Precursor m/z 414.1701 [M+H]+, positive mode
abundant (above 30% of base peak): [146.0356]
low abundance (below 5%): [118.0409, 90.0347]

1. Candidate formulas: C17H25FN5O4P (0.0 ppm), C21H24ClN5O2 (+2.3 ppm), C15H28ClF4NO5 (+8.7 ppm), C21H29ClFNO2S (+8.9 ppm); 127 CHNOPSFCl formulas within 10 ppm
2. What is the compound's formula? C21H24ClN5O2
3. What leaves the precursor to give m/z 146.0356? C14H21ClN2O
4. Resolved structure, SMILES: CC1(C)CN(C(CNC(=O)c2cnn3ncccc23)c2ccc(Cl)cc2)CCO1
5. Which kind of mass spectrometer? Bruker timsTOF Pro 2
6. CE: 60 eV
7. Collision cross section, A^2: 201.7
